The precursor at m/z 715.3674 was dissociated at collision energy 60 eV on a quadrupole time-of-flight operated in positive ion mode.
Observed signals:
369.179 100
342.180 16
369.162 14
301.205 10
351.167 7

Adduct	[2M+Na]+
Formula	C19H26N2O4
Rdbe	8
